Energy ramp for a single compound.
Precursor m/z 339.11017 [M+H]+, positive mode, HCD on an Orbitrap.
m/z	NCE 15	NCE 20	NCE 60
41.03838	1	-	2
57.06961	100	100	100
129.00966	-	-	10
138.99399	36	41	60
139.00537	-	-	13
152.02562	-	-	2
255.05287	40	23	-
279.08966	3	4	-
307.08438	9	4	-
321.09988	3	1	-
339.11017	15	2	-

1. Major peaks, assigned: 255.05287 C11H12ClN2O3+; 138.99399 C7H4ClO+; 57.06961 C4H9+
2. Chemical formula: C16H19ClN2O4
3. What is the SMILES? COC(=O)C1=NN(C(=O)c2cccc(Cl)c2)C(O)(C(C)(C)C)C1
